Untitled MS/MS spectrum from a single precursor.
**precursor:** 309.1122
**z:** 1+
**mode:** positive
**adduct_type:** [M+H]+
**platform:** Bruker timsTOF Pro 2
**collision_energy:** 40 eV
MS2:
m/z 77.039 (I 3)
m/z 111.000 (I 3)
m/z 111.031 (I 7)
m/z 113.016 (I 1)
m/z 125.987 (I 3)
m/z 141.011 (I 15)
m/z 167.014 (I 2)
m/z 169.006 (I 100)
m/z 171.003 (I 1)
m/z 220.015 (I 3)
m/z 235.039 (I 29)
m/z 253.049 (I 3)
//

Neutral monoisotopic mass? 308.1040
Give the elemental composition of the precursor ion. C14H18ClN4O2+
Note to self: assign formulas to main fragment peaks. 235.039 C10H8ClN4O+, 169.006 C8H6ClO2+, 141.011 C7H6ClO+
The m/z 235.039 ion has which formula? C10H8ClN4O+
Mass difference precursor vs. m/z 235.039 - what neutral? C4H10O
Any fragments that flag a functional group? 77.039 = phenyl
Which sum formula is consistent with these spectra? C14H17ClN4O2
Degree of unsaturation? 8
Functional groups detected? amide; methoxy; benzene ring; aryl chloride
Compound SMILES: COc1cc(C(=O)Nc2ncnn2C(C)(C)C)ccc1Cl
